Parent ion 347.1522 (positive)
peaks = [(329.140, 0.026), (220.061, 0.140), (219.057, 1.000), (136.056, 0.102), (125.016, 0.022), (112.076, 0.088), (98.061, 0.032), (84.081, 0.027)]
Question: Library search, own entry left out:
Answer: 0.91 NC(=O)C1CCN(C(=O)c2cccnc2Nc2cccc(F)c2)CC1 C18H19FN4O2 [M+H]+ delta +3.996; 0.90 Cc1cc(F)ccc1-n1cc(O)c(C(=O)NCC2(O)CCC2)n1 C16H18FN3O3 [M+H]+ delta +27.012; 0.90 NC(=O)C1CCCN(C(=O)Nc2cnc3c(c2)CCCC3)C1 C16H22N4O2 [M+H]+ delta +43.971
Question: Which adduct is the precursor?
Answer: [M+H]+
Question: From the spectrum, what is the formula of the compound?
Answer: C17H19FN4O3
Question: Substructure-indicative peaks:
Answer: 84.081 = tetrahydropyridinium (piperidine type)
Question: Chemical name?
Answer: 1-(2-fluoro-5-methylphenyl)-4-hydroxy-N-(1-methyl-6-oxopiperidin-3-yl)-1H-pyrazole-3-carboxamide
Question: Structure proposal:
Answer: Cc1ccc(F)c(-n2cc(O)c(C(=O)NC3CCC(=O)N(C)C3)n2)c1
Question: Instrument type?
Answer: Bruker timsTOF Pro 2
Question: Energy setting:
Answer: 40 eV
Question: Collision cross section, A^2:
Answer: 189.8
